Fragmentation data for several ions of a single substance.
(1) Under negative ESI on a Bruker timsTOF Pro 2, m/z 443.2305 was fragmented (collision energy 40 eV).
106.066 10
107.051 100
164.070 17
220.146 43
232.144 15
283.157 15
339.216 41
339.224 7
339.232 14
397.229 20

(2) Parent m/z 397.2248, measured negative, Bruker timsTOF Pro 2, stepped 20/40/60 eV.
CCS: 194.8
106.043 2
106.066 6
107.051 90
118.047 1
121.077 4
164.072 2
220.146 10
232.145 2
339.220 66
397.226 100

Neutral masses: 398.2323 from 443.2305 as [M+HCOO]-; 398.2321 from 397.2248 as [M-H]-.
FORMULA: C22H30N4O3
FRAGMENTS: from the [M+HCOO]- precursor, 283.157 C16H19N4O-; 232.144 C13H18N3O-; 220.146 C12H18N3O-; 107.051 C7H7O-; 106.066 C7H8N-
SMILES: Cc1ccccc1OCC(=O)NCC1CC(=O)N(C(C)(C)C)C1c1cnn(C)c1
